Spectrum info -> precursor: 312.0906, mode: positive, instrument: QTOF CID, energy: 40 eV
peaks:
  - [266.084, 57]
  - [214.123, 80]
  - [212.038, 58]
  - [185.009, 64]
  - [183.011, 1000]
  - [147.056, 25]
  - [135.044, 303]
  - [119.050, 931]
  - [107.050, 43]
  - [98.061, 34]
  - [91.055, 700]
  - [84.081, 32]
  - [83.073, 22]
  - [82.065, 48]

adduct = [M+H]+
neutral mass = 311.0827
candidate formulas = C14H15ClFN3O2 (-1.2 ppm), C14H17NO5S (+1.9 ppm), C14H18ClN3OS (-8.3 ppm); 53 CHNOPSFCl formulas within 10 ppm
formula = C14H17NO5S
fragments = 266.084 C13H16NO3S+, 212.038 C9H10NO3S+, 183.011 C8H7O3S+, 119.050 C8H7O+, 91.055 C7H7+
neutral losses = CH2O2 (formic acid (or H2O + CO)) to 266.084
smiles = O=C(O)C1CCCN(S(=O)(=O)c2cccc3c2OCC3)C1
